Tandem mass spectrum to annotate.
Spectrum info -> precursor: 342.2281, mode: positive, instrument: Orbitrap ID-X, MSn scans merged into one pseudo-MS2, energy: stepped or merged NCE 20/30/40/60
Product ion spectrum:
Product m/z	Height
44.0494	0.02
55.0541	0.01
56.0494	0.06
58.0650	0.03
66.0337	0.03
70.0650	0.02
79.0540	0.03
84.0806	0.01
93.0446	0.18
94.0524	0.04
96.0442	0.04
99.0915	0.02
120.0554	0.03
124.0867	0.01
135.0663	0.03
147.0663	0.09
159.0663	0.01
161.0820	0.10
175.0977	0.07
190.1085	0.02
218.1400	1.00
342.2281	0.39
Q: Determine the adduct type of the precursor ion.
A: [M+H]+
Q: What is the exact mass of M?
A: 341.2216
Q: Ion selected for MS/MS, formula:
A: C19H28N5O+
Q: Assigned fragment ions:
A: 218.1400 C11H16N5+, 175.0977 C9H11N4+, 161.0820 C8H9N4+, 147.0663 C7H7N4+, 135.0663 C6H7N4+, 96.0442 C5H6NO+, 79.0540 C6H7+, 56.0494 C3H6N+
Q: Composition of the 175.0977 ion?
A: C9H11N4+
Q: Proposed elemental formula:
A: C19H27N5O
Q: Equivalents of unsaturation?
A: 9
Q: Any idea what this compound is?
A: 3-CYCLOPENTYL-1-(4-{[1,2,4]TRIAZOLO[4,3-A]PYRIDIN-3-YL}-1,4-DIAZEPAN-1-YL)PROPAN-1-ONE
Q: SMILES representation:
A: O=C(CCC1CCCC1)N1CCCN(c2nnc3ccccn23)CC1
